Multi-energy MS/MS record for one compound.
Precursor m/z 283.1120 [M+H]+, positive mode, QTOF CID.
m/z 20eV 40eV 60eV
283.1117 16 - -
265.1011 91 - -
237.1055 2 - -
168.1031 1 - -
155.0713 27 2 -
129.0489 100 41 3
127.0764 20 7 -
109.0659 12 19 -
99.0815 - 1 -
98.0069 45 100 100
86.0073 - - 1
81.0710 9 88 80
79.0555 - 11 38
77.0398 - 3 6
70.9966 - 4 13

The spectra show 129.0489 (C5H9N2S+) as the strongest signal at low energy, with 98.0069 (C4H4NS+) taking its place at high energy.
Formula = C13H18N2O3S
Smiles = CN(Cc1cscn1)C(=O)C1CCCC(C(=O)O)C1
